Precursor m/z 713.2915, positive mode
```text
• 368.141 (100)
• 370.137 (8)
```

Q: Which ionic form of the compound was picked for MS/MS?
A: [2M+Na]+
Q: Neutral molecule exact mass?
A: 345.1511
Q: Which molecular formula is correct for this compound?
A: C18H23N3O2S
Q: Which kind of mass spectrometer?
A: Bruker timsTOF Pro 2
Q: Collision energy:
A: 40 eV
Q: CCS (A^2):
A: 267.1
